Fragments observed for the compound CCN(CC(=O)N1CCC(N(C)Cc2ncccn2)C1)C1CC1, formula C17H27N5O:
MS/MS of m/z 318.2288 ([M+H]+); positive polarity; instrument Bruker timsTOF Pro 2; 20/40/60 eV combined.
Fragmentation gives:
m/z|Relative intensity|ion
70.0654|0.06|C4H8N+
98.0968|1.00|C6H12N+
100.1124|0.20|C6H14N+
110.0605|0.03|C6H8NO+
124.0871|0.03|C6H10N3+
126.0918|0.42|C7H12NO+
162.1034|0.03|C9H12N3+
175.0866|0.02|C10H11N2O+
177.1403|0.03|C11H17N2+
189.1135|0.02|C10H13N4+
193.1453|0.12|C10H17N4+
300.2181|0.06|C17H26N5+
318.2294|0.78|C17H28N5O+
